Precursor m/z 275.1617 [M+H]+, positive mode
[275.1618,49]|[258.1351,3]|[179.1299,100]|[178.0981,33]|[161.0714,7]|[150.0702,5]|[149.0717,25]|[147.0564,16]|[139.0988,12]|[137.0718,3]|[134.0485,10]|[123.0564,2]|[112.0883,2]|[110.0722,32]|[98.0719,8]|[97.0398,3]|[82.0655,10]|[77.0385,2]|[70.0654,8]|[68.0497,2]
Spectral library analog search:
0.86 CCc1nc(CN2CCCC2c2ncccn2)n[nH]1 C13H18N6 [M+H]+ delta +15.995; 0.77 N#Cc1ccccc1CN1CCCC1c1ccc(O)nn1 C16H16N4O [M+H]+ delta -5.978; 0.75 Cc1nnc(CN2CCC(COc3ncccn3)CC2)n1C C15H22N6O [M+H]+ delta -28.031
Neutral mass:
274.1542
Which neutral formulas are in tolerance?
C15H21F3O (-0.1 ppm), C13H18N6O (+0.8 ppm), C10H19FN6O2 (-3.4 ppm), C18H20F2 (+4.1 ppm), C8H18F4N6 (+5.5 ppm); 14 CHNOPSFCl formulas within 10 ppm
Elemental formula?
C13H18N6O
Major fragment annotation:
179.1299 C9H15N4+, 178.0981 C9H12N3O+, 149.0717 C8H9N2O+, 147.0564 C8H7N2O+, 110.0722 C5H8N3+
Any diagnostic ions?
70.0654 = pyrrolinium (proline/pyrrolidine immonium)
Suggested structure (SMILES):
C1CCC(c2ccc(O)nn2)N1Cc1n[nH]c(CC)n1
Instrument:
Bruker timsTOF Pro 2
Energy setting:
20/40/60 eV combined
CCS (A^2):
165.3
